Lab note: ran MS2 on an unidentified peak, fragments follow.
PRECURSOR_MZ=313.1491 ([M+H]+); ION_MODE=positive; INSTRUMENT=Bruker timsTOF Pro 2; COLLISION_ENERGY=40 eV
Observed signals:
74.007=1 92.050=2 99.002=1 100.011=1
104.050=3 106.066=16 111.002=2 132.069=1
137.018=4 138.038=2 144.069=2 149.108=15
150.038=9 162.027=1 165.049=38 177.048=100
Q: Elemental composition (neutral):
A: C17H20N4S
Q: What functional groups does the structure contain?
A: tertiary amine, pyridine, imidazole, thiazole
Q: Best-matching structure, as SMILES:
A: CN(CCc1ccncc1)Cc1c(C2CC2)nc2sccn12
